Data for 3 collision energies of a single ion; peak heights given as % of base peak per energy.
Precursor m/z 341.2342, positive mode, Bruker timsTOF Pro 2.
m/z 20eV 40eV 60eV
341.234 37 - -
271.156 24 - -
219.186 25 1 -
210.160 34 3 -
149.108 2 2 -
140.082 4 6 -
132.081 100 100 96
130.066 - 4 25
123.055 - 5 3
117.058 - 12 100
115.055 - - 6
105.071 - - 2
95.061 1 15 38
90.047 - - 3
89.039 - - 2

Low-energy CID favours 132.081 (C9H10N+), whereas high-energy CID favours 117.058 (C8H7N+).
Question: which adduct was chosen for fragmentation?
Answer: [M+H]+
Question: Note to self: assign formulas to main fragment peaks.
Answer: 271.156 C15H19N4O+; 219.186 C14H23N2+; 210.160 C11H20N3O+; 132.081 C9H10N+; 130.066 C9H8N+; 117.058 C8H7N+; 95.061 C5H7N2+
Question: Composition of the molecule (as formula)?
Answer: C20H28N4O
Question: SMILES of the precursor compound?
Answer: n1cccc2c1C(N(C(=O)Cc1cnn(C)c1)C(CC)CC)CCC2
